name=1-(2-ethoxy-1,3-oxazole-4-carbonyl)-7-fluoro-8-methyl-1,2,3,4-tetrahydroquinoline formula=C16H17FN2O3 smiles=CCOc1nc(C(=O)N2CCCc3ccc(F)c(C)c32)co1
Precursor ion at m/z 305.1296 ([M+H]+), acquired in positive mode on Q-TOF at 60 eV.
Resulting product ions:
{109.0453, 86} = C7H6F+|{112.0032, 402} = C4H2NO3+
{135.0482, 128} = C8H6FN+|{138.0719, 1000} = C8H9FN+
{148.0565, 152} = C9H7FN+|{149.0639, 165} = C9H8FN+
{150.0714, 231} = C9H9FN+|{164.0875, 326} = C10H11FN+
